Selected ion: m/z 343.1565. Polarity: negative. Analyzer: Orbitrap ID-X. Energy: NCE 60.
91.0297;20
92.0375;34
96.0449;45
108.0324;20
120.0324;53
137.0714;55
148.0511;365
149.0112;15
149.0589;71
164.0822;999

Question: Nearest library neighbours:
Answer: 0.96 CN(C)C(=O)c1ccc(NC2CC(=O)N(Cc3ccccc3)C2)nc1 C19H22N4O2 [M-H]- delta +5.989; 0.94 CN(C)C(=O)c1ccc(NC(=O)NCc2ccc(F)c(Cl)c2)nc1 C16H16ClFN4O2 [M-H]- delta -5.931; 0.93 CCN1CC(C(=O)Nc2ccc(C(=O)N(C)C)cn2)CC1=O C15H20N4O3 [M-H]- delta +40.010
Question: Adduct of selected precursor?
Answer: [M-H]-
Question: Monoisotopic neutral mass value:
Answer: 344.1649
Question: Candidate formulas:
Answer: C10H25FN6O4S (-1.2 ppm), C15H25ClF4N2 (-1.3 ppm), C18H29FOS2 (-1.8 ppm), C18H21FN4O2 (-3.1 ppm), C12H29ClN4O3S (-3.2 ppm); 27 CHNOPSFCl formulas within 5 ppm
Question: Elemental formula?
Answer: C18H21FN4O2
Question: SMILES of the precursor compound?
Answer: Cc1cc(F)ccc1C(C)NC(=O)Nc1ccc(C(=O)N(C)C)cn1
